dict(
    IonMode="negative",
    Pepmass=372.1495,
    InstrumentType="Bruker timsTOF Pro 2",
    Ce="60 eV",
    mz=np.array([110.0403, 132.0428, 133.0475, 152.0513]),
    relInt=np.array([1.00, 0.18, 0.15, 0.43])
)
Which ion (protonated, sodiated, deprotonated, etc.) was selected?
[M+Cl]-
Formula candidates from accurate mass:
C17H24FN3O3 (-0.2 ppm), C19H28ClNO2 (-2.2 ppm), C17H27ClF3N (+5.0 ppm), C15H29FNO4P (-5.1 ppm), C15H24ClN7 (+5.7 ppm); 28 CHNOPSFCl formulas within 10 ppm
Neutral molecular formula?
C17H24FN3O3
Assign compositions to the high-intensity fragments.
152.0513 C8H7FNO-, 110.0403 C6H5FN-
Deduced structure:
CCC(CO)N1CCN(C(=O)c2cc(NC(C)=O)ccc2F)CC1
